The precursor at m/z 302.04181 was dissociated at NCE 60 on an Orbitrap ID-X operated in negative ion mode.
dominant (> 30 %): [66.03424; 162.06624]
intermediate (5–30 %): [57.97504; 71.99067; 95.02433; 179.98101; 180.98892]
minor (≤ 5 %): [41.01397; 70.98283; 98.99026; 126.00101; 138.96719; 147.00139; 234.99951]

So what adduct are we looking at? [M-H]-. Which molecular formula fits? C14H13N3OS2. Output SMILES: O=C(CCn1cccc1)Nc1nc(-c2cccs2)cs1.
